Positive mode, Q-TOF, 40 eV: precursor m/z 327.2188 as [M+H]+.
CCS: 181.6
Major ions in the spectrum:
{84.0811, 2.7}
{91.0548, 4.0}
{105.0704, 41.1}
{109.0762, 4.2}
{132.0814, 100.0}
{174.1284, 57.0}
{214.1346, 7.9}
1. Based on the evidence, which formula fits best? C19H26N4O
2. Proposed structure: Cc1cnn(CCNC(C(=O)N2CCCCC2)c2ccccc2)c1
